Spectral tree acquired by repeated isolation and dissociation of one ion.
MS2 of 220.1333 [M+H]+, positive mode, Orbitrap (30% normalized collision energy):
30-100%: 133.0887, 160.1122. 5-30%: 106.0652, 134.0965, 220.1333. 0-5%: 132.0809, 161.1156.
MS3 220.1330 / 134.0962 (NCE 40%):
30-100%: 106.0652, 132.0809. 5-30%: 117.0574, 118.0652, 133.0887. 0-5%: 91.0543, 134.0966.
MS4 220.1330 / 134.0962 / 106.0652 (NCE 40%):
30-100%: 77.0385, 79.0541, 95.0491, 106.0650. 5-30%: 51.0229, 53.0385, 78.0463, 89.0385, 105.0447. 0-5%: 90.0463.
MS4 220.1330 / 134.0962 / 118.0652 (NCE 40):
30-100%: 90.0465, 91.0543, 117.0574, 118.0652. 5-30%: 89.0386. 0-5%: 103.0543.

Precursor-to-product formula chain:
C13H18NO2+, minus C4H6O2 gives C9H12N+, minus C2H4 gives C7H8N+
C13H18NO2+, minus C4H6O2 gives C9H12N+, minus CH4 gives C8H8N+
1. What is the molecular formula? C13H17NO2
2. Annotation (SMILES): CC(CC(=O)O)N1CCCc2ccccc21
